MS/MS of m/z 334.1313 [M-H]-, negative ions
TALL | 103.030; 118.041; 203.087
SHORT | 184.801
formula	C18H17N5O2
smiles	N#Cc1ccnc(NCc2ccc(C(=O)N3CCNC(=O)C3)cc2)c1
instrument	Bruker timsTOF Pro 2
collision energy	40 eV
ccs	193.3
